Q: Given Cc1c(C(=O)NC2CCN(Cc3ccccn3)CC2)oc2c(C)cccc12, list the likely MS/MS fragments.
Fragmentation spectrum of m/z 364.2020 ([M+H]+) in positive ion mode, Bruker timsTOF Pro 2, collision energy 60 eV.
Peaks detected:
- Large: 92.050, 173.061
- Medium: 83.074, 91.055, 94.065, 115.055, 117.058, 117.070, 118.067, 121.077, 131.070, 144.082
- Small: 82.066, 130.066, 143.074, 175.124
Ion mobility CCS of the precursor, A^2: 194.8
